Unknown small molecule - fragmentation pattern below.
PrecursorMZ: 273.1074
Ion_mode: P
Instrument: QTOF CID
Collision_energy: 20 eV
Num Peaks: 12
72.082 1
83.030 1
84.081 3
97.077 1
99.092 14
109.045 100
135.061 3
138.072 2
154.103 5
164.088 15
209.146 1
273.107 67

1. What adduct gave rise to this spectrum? [M+H]+
2. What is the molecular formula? C12H17FN2O2S
3. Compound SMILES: CN(C)C1CN(S(=O)(=O)Cc2cccc(F)c2)C1
4. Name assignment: 1-[(3-fluorophenyl)methanesulfonyl]-N,N-dimethylazetidin-3-amine
